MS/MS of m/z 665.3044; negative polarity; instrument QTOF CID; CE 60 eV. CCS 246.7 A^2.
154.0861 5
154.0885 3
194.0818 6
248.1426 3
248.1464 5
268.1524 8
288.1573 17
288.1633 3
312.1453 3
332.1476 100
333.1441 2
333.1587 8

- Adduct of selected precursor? [2M-H]-
- Based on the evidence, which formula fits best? C16H22F3NO3
- Substructure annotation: carboxylic acid, amide, piperidine, trifluoromethyl
- Annotated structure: C1CC2(CCN1C(=O)C1CCCC(C(F)(F)F)C1)CC2C(=O)O
